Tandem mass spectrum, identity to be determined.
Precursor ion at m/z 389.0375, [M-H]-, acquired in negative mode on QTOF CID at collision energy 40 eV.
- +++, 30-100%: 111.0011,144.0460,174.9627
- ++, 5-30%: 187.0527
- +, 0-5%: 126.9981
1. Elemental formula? C18H15ClN2O4S
2. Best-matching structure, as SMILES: O=C(NCCS(=O)(=O)c1ccc(Cl)cc1)c1cc2ccccc2c(=O)[nH]1
